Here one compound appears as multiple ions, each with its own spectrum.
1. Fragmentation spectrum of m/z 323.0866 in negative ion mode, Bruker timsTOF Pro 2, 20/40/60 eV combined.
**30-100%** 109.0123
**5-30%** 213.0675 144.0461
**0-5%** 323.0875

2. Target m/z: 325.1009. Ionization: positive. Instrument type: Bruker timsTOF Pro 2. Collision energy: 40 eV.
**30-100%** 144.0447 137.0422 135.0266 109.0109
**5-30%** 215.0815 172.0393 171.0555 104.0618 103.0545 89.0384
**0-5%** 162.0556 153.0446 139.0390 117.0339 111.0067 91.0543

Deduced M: 324.0939 from 323.0866 as [M-H]-; 324.0936 from 325.1009 as [M+H]+.
Deduce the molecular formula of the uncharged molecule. C18H16N2O2S. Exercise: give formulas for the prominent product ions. from the [M-H]- precursor, 213.0675 C12H9N2O2-; 144.0461 C9H6NO-; 109.0123 C6H5S-. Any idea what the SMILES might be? O=C(NCCSc1ccccc1)c1cc2ccccc2c(=O)[nH]1.
